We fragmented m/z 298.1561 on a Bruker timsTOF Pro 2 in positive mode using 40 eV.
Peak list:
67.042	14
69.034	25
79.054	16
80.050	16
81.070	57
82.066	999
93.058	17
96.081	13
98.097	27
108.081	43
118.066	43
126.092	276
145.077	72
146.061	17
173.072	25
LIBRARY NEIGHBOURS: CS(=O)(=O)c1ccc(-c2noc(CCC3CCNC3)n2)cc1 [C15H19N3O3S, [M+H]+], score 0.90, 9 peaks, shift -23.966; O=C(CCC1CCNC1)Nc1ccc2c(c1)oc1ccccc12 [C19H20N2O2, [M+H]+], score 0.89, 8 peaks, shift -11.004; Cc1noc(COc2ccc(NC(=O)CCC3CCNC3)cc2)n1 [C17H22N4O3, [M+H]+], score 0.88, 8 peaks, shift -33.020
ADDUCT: [M+H]+
FORMULA: C17H19N3O2
FRAGMENTS: 82.066 C5H8N+, 81.070 C6H9+
GROUPS: secondary amine; benzene ring; pyrrolidine; furan
SMILES: Cc1ccc2oc(-c3noc(CC4CNCC4C)n3)cc2c1
